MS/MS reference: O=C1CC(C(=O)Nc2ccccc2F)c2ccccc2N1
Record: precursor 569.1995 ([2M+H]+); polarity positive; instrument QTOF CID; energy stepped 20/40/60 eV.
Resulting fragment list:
ABUNDANT (above 30% of base peak): 146.0603 [C9H8NO+], 285.1036 [C16H14FN2O2+] | LESS ABUNDANT (5-30%): 174.0550 [C10H8NO2+], 128.0492 [C9H6N+] | LOW ABUNDANCE (below 5%): 112.0549 [C6H7FN+]
Collision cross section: 218.9
